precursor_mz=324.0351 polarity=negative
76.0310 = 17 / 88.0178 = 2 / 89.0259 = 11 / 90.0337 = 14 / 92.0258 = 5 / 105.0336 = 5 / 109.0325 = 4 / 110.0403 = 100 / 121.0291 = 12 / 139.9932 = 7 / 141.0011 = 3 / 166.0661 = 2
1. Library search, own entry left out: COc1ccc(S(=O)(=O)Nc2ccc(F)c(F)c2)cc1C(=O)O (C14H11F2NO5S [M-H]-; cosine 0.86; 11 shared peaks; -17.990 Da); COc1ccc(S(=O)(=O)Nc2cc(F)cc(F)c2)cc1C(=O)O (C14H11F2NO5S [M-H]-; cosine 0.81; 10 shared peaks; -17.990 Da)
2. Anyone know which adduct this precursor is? [M-H]-
3. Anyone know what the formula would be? C14H12FNO5S
4. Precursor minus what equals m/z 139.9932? C8H7FNO3
5. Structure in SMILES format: COc1ccc(S(=O)(=O)Nc2ccccc2F)cc1C(=O)O
6. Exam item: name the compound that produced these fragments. 5-[(2-fluorophenyl)sulfamoyl]-2-methoxybenzoic acid
7. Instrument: Bruker timsTOF Pro 2
8. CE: 60 eV
9. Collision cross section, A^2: 243.1
